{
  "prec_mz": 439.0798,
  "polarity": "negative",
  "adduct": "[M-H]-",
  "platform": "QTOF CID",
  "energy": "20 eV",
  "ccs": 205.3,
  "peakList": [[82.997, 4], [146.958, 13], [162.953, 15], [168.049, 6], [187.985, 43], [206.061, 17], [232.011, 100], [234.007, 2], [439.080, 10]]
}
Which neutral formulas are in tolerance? C13H19F6N4O2PS (+0.1 ppm), C22H20N2O4S2 (+1.4 ppm), C13H17F5N2O9 (+3.8 ppm); 333 CHNOPSFCl formulas within 10 ppm. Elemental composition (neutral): C22H20N2O4S2. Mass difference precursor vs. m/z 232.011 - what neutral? C14H9NO. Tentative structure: O=C(Nc1ccc2c(c1)Cc1ccccc1-2)c1sccc1S(=O)(=O)N1CCOCC1.
